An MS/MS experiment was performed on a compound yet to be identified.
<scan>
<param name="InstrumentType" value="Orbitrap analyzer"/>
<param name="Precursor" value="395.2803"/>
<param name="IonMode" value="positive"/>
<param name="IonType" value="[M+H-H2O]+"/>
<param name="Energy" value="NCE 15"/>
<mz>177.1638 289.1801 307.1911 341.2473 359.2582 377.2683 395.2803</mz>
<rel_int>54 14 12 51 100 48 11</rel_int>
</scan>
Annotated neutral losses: H4O2 (two waters) to 359.2582. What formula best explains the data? C23H40O6. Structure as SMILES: CC(=CC(C)CC(CO)CC(C)CC(C)C(C)O)C=C(CC(C)C(=O)O)C(=O)O.
